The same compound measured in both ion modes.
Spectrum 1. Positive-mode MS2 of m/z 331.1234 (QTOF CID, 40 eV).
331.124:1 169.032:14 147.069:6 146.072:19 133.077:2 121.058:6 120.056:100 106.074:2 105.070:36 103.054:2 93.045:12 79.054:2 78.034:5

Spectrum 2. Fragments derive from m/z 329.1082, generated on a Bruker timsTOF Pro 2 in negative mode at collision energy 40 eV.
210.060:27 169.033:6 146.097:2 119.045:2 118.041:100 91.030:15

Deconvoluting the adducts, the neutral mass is 330.1161 from 331.1234 as [M+H]+, 330.1155 from 329.1082 as [M-H]-.
- Candidate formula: C16H18N4O2S
- Main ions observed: from the [M+H]+ precursor, 169.032 C8H9O2S+; 146.072 C8H8N3+; 120.056 C6H6N3+; 105.070 C8H9+
- Deduced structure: n1nc(C(C)NS(=O)(=O)c2ccc(C)c(C)c2)n2ccccc12
